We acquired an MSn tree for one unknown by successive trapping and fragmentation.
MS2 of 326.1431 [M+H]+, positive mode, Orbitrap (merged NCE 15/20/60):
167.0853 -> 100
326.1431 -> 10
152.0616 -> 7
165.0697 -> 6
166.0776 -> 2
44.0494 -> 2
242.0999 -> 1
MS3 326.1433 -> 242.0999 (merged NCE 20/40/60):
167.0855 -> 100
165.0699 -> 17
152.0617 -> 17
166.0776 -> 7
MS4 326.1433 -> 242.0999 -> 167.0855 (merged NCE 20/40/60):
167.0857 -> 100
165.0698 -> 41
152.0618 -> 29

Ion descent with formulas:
C17H20N5S+ -(C2H4N4)-> C15H16NS+ -(C2H5NS)-> C13H11+
FORMULA	C17H19N5S
SMILES	c1cc(CNCCSc2nnnn2C)ccc1-c1ccccc1
